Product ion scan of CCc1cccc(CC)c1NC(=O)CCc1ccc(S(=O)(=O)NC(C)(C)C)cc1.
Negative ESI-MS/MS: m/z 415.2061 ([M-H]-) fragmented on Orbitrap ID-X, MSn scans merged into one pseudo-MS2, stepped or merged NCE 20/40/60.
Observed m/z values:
Intense (30-100%): 63.9623 148.1127 415.2061. Moderate (5-30%): 56.0505 118.0663 120.0122 135.0354 136.0432 158.0974 238.0905 266.0850. Faint (0-5%): 119.0502 120.0817 167.0166 176.1435 212.0740.
